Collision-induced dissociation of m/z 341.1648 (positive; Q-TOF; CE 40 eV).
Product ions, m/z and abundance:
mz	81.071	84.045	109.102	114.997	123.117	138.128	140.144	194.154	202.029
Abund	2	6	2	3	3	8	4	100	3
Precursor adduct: [M+H]+
MONOISOTOPIC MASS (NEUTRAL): 340.1569
Precursor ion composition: C15H25N4O3S+
Can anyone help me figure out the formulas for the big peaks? 194.154 C12H20NO+; 140.144 C9H18N+; 138.128 C9H16N+; 123.117 C9H15+; 84.045 C4H6NO+
Annotate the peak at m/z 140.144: C9H18N+
Fragment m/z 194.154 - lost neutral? C3H5N3O2S
Deduce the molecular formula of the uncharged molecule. C15H24N4O3S
Count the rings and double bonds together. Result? 6
Functional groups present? amide; sulfonamide; pyrrolidine; pyrazole
Compound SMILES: CC1(C)CN(C(=O)CCn2cc(S(N)(=O)=O)cn2)C2CCCC21
Which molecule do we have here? rac-1-{3-[(3aR,6aR)-3,3-dimethyl-octahydrocyclopenta[b]pyrrol-1-yl]-3-oxopropyl}-1H-pyrazole-4-sulfonamide
